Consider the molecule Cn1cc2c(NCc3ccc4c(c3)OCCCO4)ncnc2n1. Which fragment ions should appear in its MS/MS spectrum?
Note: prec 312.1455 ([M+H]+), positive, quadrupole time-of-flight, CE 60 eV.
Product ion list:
moz:135.0448, I:100.0
moz:123.0448, I:42.5
moz:77.0397, I:37.0
moz:105.0346, I:20.2
moz:79.0552, I:10.6
moz:163.0761, I:10.1
moz:91.0552, I:8.0
moz:115.0551, I:5.7
moz:107.0496, I:5.4
moz:117.0709, I:5.2
CCS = 175.1
